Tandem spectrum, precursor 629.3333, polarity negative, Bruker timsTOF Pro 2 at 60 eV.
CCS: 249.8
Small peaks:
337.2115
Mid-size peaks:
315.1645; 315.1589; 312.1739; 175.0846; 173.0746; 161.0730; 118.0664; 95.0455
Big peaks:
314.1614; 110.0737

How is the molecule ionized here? [2M-H]-. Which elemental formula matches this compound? C16H21N5O2. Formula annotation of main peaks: 314.1614 C16H20N5O2-, 161.0730 C9H9N2O-, 118.0664 C8H8N-, 110.0737 C5H8N3-. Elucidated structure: CNC(=O)c1cccc(NCC(=O)Nc2cc(C)nn2C)c1C.
